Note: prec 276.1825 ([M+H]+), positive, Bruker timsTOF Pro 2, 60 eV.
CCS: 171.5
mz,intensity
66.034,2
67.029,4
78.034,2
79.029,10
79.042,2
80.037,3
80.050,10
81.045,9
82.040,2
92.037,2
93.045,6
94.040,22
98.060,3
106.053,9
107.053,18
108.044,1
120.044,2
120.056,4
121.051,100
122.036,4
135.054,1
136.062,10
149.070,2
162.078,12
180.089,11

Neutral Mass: 275.1746
Precursor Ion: C14H22N5O+
Fragments: 180.089 C7H10N5O+, 162.078 C7H8N5+, 121.051 C5H5N4+
Formula: C14H21N5O
Rdbe: 7
Groups: aniline nitrogen
Smiles: C(COC1CCCCC1C)Nc1ccc2nncn2n1
